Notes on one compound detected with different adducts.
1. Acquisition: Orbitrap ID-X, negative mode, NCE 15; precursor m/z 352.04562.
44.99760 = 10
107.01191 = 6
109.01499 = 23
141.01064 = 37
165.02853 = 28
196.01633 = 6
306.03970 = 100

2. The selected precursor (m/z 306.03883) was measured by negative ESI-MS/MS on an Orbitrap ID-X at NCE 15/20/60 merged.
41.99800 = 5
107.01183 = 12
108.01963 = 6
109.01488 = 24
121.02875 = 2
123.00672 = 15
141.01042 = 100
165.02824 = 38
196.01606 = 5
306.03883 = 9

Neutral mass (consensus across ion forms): 307.0474 from 352.04562 as [M+HCOO]-, 307.0461 from 306.03883 as [M-H]-
1. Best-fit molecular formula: C12H10ClN5O3
2. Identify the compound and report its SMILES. Cc1cc(Cl)ccc1OCc1nc(-c2nonc2N)no1
